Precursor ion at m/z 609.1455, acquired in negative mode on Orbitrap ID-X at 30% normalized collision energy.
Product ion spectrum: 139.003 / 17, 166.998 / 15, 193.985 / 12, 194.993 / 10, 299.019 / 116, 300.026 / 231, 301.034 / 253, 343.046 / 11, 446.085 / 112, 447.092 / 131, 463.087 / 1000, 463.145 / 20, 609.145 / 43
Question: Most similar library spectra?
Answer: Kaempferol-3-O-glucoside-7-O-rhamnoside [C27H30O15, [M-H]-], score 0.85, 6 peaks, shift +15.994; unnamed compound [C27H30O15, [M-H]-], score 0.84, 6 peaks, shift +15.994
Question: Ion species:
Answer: [M-H]-
Question: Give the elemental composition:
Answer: C27H30O16
Question: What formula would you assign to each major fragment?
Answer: 463.087 C21H19O12-, 447.092 C21H19O11-, 446.085 C21H18O11-, 301.034 C15H9O7-, 300.026 C15H8O7-, 299.019 C15H7O7-
Question: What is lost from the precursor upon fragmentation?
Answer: C6H10O4 (an anhydro-deoxyhexose) to 463.087; C6H10O5 (an anhydrohexose) to 447.092
Question: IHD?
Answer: 13
Question: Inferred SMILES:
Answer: CC1OC(Oc2cc(O)c3c(=O)c(OC4OC(CO)C(O)C(O)C4O)c(-c4ccc(O)cc4)oc3c2O)C(O)C(O)C1O
Question: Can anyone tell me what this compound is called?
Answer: Sinocrassoside C1
